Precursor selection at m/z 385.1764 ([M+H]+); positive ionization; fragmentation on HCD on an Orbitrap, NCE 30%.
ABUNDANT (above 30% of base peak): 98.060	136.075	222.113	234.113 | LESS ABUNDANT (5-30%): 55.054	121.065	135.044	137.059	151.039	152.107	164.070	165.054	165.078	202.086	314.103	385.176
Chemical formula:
C21H24N2O5
What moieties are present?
amide; methoxy; benzene ring; pyrrolidine
What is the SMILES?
COc1ccc(NC(=O)COc2ccc(C(=O)N3CCCC3)cc2OC)cc1
